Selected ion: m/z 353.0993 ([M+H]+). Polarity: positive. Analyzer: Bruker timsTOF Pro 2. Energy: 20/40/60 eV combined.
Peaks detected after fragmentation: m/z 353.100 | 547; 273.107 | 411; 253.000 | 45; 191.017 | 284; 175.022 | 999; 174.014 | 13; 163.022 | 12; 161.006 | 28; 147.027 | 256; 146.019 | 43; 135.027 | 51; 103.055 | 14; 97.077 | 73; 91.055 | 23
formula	C16H20N2O3S2
smiles	CC1CN(C(=O)c2sc3ccccc3c2CS(C)(=O)=O)CCN1
